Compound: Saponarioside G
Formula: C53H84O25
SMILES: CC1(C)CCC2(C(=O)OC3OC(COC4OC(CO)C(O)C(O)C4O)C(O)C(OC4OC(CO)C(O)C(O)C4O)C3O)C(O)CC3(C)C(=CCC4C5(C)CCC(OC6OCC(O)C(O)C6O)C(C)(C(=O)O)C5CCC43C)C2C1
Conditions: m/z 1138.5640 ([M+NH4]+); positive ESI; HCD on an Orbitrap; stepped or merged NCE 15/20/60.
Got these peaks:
5-30%: 97.0282 115.0390 119.0855 127.0388 187.1483 259.0806 289.0919 485.3258 503.3374
30-100%: 85.0281 145.0494 163.0599 295.1028 325.1131 439.3211 457.3314
